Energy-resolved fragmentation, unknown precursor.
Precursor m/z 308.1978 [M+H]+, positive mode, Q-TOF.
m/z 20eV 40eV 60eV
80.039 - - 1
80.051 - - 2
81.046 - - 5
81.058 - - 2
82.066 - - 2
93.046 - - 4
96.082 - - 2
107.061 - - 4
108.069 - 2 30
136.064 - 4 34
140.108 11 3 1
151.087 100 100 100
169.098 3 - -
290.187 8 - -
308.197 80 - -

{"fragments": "151.087 C8H11N2O+, 140.108 C8H14NO+, 136.064 C7H8N2O+, 108.069 C6H8N2+", "formula": "C16H25N3O3", "name": "3-{1-[1-methyl-5-(propan-2-yl)-1H-pyrazole-3-carbonyl]piperidin-2-yl}propanoic acid", "smiles": "Cn1nc(C(=O)N2CCCCC2CCC(=O)O)cc1C(C)C"}
